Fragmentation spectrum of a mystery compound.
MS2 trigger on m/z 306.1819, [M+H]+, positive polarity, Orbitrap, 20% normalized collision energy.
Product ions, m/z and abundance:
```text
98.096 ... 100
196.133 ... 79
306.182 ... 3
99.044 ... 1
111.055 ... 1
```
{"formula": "C16H23N3O3", "smiles": "Cc1ccc(OCC2CCN(C(=O)C3CCOC3)CC2)nn1"}
